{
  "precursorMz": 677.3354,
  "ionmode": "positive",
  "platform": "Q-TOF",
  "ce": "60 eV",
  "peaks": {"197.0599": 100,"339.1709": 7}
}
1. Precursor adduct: [2M+H]+
2. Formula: C20H22N2O3
3. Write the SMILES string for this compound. O=C(c1ccccc1Oc1ccccc1)N1CCN2CC(O)CC2C1
